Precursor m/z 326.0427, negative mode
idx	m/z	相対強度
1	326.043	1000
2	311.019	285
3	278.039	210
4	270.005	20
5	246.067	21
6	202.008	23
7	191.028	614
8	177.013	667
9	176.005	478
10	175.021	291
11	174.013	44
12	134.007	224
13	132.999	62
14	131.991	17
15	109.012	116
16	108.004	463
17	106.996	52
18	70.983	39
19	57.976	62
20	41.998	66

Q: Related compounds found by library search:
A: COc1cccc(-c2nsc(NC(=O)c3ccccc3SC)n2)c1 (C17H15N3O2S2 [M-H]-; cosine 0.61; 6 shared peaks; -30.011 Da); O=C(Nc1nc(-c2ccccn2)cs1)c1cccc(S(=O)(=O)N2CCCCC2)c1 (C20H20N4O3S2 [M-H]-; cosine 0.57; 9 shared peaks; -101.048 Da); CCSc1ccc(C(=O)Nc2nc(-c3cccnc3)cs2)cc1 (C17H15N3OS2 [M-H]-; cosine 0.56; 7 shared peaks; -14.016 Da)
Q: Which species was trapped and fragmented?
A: [M-H]-
Q: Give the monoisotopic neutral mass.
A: 327.0500
Q: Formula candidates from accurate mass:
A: C16H13N3OS2 (-0.1 ppm), C15H15ClFNO2S (+1.1 ppm), C16H5N7O2 (-1.5 ppm), C13H14NO7P (-2.5 ppm), C11H8F3N7S (-4.3 ppm); 40 CHNOPSFCl formulas within 5 ppm
Q: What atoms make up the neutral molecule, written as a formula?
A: C16H13N3OS2
Q: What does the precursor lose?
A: CH3 (a methyl radical) to 311.019; CH4S (methanethiol) to 278.039
Q: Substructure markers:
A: 41.998 = cyanate
Q: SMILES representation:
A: CSc1cccc(C(=O)Nc2nc(-c3ccccn3)cs2)c1
Q: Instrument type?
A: Orbitrap ID-X, MSn scans merged into one pseudo-MS2
Q: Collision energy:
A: merged NCE 20/40/45/60
